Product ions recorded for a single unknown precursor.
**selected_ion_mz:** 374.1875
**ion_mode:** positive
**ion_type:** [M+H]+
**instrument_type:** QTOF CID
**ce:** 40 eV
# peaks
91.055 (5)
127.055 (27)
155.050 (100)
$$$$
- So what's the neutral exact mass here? 373.1790
- PRECURSOR_FORMULA: C23H24N3O2+
- Which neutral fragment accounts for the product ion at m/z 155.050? C12H17N3O
- Are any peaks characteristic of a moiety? 91.055 = benzyl/tropylium
- Write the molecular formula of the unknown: C23H23N3O2
- Substructures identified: amide; urea; benzene ring; piperazine
- Structure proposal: O=C(NCc1ccccc1)N1CCN(C(=O)c2ccc3ccccc3c2)CC1
